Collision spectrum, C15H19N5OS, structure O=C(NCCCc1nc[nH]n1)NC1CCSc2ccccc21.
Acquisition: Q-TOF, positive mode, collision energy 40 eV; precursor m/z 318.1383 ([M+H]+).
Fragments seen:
(82.041,26) C3H4N3+; (105.070,25) C8H9+; (110.072,466) C5H8N3+; (115.055,131) C9H7+; (116.062,537) C9H8+; (134.019,85) C8H6S+; (147.027,32) C9H7S+; (149.042,999) C9H9S+; (153.077,259) C6H9N4O+
